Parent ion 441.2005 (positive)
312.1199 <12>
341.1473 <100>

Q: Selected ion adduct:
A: [M+Na]+
Q: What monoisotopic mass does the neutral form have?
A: 418.2104
Q: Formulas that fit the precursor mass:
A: C22H30N2O6 (+2.1 ppm), C25H35ClOS (+3.7 ppm), C31H27F (+3.8 ppm), C13H33ClFN8O2P (-5.7 ppm), C22H33ClF2O3 (+6.3 ppm); 112 CHNOPSFCl formulas within 10 ppm
Q: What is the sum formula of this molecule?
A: C22H30N2O6
Q: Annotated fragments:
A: 341.1473 C17H22N2NaO4+; 312.1199 C16H19NNaO4+
Q: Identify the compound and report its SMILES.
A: CC(C)(C)OC(=O)N1CC(OCC(=O)N2CCCC2c2cccc3c2OCCO3)C1
Q: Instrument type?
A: Bruker timsTOF Pro 2
Q: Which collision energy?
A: 40 eV
Q: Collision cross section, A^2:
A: 196.2
